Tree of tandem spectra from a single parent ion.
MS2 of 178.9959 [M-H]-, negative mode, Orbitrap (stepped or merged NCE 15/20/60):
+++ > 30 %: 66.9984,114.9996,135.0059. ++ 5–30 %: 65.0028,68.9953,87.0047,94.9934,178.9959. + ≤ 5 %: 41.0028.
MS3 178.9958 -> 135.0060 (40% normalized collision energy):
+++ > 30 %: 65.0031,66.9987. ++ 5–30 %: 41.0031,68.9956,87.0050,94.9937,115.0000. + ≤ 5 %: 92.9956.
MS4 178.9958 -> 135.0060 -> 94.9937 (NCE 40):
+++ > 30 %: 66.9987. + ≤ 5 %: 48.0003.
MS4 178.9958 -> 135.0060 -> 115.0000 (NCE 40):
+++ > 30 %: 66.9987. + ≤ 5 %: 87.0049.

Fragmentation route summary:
C6H2F3O3- -(CO2)-> C5H2F3O- -(F2H2)-> C5FO-
C6H2F3O3- -(CO2)-> C5H2F3O- -(FH)-> C5HF2O-
Suggest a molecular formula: C6H3F3O3
Structure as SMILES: O=C(O)c1ccc(C(F)(F)F)o1
